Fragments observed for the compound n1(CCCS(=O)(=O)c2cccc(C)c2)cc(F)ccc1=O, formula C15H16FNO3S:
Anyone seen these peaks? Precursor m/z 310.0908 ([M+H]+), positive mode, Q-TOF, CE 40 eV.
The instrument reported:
over 30%: [91.0546]
5 to 30%: [126.0354, 139.0218, 154.0668, 155.0166, 197.0636]
up to 5%: [98.0404, 111.0268]
Ion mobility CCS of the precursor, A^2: 166.6
